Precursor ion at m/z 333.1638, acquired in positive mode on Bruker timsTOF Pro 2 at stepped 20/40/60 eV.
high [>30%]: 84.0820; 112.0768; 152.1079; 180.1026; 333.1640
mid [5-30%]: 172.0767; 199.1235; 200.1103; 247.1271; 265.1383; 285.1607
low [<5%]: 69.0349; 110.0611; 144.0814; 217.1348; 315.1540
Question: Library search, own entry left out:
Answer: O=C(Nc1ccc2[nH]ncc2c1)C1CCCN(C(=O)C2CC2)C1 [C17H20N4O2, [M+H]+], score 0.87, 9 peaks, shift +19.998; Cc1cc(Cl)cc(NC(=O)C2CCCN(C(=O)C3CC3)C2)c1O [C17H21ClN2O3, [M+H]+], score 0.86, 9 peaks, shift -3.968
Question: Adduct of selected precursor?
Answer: [M+H]+
Question: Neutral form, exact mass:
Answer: 332.1558
Question: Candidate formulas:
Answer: C18H21F5 (+0.5 ppm), C16H18F2N6 (+1.3 ppm), C18H24N2O2S (+2.0 ppm), C13H19F3N6O (-2.2 ppm), C15H23ClF2N4 (-4.2 ppm); 52 CHNOPSFCl formulas within 10 ppm
Question: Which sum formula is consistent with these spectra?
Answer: C18H24N2O2S
Question: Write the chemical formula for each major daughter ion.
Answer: 285.1607 C17H21N2O2+, 265.1383 C14H21N2OS+, 247.1271 C14H19N2S+, 199.1235 C13H15N2+, 180.1026 C10H14NO2+, 152.1079 C9H14NO+, 112.0768 C6H10NO+, 84.0820 C5H10N+
Question: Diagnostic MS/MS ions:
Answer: 84.0820 = tetrahydropyridinium (piperidine type)
Question: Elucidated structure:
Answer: N1(C(=O)C2CC2)CCCC(C(=O)Nc2cccc(CSC)c2)C1
Question: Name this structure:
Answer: 1-cyclopropanecarbonyl-N-{3-[(methylsulfanyl)methyl]phenyl}piperidine-3-carboxamide
